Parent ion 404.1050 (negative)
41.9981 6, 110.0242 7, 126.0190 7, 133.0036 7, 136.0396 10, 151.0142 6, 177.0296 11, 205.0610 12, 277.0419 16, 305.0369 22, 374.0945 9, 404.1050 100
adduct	[M-H]-
neutral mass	405.1136
candidate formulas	C16H24ClN3O5S (-0.6 ppm), C22H22ClF2NS (-1.7 ppm), C19H17F2N3O5 (-3.3 ppm), C17H19N5O5S (+3.9 ppm), C14H29ClNO6PS (-4.7 ppm); 89 CHNOPSFCl formulas within 5 ppm
formula	C19H17F2N3O5
precursor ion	C19H16F2N3O5-
fragments	374.0945 C18H14F2N3O4-; 205.0610 C10H9N2O3-; 177.0296 C8H5N2O3-; 151.0142 C6H3N2O3-; 136.0396 C7H6NO2-; 133.0036 C6HN2O2-; 110.0242 C5H4NO2-; 41.9981 CNO-
neutral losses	CH2O (formaldehyde) to 374.0945
rdbe	12
groups	amide, lactam, benzene ring, pyridine, aryl fluoride
name	Cabotegravir
smiles	CC1COC2Cn3cc(C(=O)NCc4ccc(F)cc4F)c(=O)c(O)c3C(=O)N12
instrument	Orbitrap ID-X
collision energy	merged NCE 20/45/60
